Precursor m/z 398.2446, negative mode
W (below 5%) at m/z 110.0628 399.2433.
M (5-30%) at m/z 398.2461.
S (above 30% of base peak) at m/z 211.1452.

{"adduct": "[M-H]-", "formula": "C23H33N3O3", "fragments": "211.1452 C11H19N2O2-", "groups": "amide; urea; benzene ring", "smiles": "CC(=O)N1CCN(C(=O)NC(c2ccccc2)C2CCC2)CCC12CCOCC2", "name": "7-acetyl-N-[cyclobutyl(phenyl)methyl]-3-oxa-7,10-diazaspiro[5.6]dodecane-10-carboxamide", "instrument": "Bruker timsTOF Pro 2", "collision_energy": "20 eV", "ccs": "197.2"}
